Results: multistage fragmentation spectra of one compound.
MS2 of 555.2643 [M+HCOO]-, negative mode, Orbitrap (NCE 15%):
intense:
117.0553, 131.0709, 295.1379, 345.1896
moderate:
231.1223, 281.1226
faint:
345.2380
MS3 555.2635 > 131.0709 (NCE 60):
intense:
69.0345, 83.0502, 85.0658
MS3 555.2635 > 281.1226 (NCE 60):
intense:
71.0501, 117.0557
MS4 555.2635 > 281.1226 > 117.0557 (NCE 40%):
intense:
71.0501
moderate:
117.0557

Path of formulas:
C24H43O14- -(C18H32O11)-> C6H11O3-
C24H43O14- -(C13H22O6)-> C11H21O8- -(C6H12O5)-> C5H9O3-
formula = C23H42O12
class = Peptidomimetics / Depsipeptides
smiles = CCC(C)C(O)C(=O)OC(C(=O)OC(C(=O)OCC(O)C(O)C(O)C(O)CO)C(C)CC)C(C)C
